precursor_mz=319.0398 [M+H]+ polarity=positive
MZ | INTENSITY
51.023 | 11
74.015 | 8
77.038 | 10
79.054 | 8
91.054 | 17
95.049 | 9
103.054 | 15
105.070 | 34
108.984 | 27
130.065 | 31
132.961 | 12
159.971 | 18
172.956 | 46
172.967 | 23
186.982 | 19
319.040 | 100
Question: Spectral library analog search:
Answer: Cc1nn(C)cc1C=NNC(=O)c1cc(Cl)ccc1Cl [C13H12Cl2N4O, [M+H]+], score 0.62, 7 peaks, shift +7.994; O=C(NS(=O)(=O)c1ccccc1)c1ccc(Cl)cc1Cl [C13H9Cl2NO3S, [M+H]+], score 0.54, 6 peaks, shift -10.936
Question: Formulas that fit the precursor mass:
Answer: C9H5F3N6O4 (+0.3 ppm), C16H12Cl2N2O (-0.5 ppm), C14H10F4O2S (-3.9 ppm), C8H9F3N2O8 (+4.5 ppm); 47 CHNOPSFCl formulas within 5 ppm
Question: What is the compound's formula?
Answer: C16H12Cl2N2O
Question: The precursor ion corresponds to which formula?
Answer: C16H13Cl2N2O+
Question: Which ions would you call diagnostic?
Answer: 91.054 = benzyl/tropylium, 77.038 = phenyl
Question: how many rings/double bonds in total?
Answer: 11
Question: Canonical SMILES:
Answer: Clc1ccc(-c2nnc(CCc3ccccc3)o2)c(Cl)c1
Question: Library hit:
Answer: 2-(2,4-dichlorophenyl)-5-(2-phenylethyl)-1,3,4-oxadiazole
Question: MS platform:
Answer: Orbitrap ID-X, MSn scans merged into one pseudo-MS2
Question: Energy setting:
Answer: NCE 20/40/45/60 merged
